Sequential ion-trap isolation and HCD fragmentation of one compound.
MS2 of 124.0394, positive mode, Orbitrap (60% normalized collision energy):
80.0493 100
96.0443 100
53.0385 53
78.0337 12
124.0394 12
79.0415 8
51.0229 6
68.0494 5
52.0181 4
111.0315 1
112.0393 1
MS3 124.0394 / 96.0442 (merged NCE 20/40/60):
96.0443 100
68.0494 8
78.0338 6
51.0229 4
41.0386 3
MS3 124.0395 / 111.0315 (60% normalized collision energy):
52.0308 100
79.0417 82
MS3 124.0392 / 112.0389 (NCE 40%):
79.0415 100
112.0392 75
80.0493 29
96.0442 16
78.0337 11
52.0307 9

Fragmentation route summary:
C6H6NO2+, minus CO gives C5H6NO+
C6H6NO2+, minus CH gives C5H5NO2+
C6H6NO2+, minus C gives C5H6NO2+
Q: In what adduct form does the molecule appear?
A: [M+H]+
Q: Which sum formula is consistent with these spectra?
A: C6H5NO2
Q: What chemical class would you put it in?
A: Organoheterocyclic compounds > Pyridines and derivatives > Pyridinecarboxylic acids and derivatives
Q: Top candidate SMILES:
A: O=C(O)c1cccnc1
Q: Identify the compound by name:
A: nicotinic acid
Q: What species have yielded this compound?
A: Homo sapiens, Angelica sinensis, Pisum sativum, among others
